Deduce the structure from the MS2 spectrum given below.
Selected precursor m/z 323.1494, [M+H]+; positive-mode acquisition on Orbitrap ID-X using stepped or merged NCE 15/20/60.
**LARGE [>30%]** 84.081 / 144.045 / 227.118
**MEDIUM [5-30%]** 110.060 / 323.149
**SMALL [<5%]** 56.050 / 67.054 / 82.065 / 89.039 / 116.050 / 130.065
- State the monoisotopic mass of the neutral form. 322.1430
- Looking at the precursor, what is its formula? C18H19N4O2+
- Predicted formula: C18H18N4O2
- Calc. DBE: 12
- Substructures: amide; benzene ring; indole; piperidine
- Predicted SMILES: O=C(c1cc2ccccc2[nH]1)N1CCCC(Oc2cnccn2)C1
